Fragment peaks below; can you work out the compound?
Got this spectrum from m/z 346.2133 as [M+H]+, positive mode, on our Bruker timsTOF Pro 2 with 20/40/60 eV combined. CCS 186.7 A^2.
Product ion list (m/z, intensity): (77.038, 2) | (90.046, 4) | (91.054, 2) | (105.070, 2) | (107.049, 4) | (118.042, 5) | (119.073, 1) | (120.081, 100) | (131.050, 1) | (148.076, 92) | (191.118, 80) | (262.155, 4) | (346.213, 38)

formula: C19H27N3O3
smiles: CNC(=O)c1ccc(CN(C)CC(=O)N2CCOCC2C2CC2)cc1
